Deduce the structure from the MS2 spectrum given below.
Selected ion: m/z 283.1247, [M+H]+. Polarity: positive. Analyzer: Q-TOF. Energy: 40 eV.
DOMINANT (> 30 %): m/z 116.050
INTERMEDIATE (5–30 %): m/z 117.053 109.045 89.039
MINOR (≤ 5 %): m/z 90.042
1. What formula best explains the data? C17H15FN2O
2. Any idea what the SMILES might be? CN(Cc1cccc(C#N)c1)C(=O)Cc1ccccc1F
